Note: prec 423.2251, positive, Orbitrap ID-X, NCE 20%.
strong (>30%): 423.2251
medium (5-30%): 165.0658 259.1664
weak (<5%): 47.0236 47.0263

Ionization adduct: [M+H]+. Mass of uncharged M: 422.2179. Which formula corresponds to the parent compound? C21H26N8O2. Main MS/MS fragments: 259.1664 C13H19N6+; 165.0658 C8H9N2O2+. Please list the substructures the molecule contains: amide, pyrrolidine, pyrimidine. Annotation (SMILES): CCc1nnc2ccc(N3CC4CN(C(=O)Cn5cnc(C)c(C)c5=O)CC4C3)nn12.
